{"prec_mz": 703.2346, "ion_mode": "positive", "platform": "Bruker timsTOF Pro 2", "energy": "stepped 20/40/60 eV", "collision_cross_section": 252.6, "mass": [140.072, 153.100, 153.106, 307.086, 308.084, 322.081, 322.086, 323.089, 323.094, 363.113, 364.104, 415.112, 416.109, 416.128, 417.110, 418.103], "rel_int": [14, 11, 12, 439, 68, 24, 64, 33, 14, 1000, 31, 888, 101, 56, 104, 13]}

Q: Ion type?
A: [2M+Na]+
Q: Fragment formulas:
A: 307.086 C16H13FN2NaO2+
Q: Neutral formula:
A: C19H17FN2O3
Q: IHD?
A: 12
Q: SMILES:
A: Cc1noc(C)c1NC(=O)c1cccc(OCc2ccc(F)cc2)c1
